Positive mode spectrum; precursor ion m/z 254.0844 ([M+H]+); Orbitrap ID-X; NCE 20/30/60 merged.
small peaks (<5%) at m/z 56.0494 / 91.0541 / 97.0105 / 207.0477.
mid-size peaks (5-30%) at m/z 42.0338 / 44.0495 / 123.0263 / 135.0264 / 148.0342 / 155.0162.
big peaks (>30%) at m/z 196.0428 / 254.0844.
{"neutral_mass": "253.0773", "precursor_ion": "C12H16NO3S+", "fragments": "196.0428 C9H10NO2S+, 155.0162 C7H7O2S+, 148.0342 C9H8S+, 135.0264 C8H7S+, 123.0263 C7H7S+, 56.0494 C3H6N+, 44.0495 C2H6N+, 42.0338 C2H4N+", "formula": "C12H15NO3S", "rdbe": "6", "groups": "carboxylic acid; secondary amine; piperidine; thiophene", "smiles": "O1CCc2cc(C(=O)O)sc2C12CCNCC2", "name": "4',5'-dihydrospiro[piperidine-4,7'-thieno[2,3-c]pyran]-2'-carboxylic acid"}
